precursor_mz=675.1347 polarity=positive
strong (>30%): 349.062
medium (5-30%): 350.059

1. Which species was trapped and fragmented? [2M+Na]+
2. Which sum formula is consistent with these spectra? C17H14N2O3S
3. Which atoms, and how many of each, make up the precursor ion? C34H28N4NaO6S2+
4. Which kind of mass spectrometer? Bruker timsTOF Pro 2
5. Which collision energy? 20 eV
6. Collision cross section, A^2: 256.4
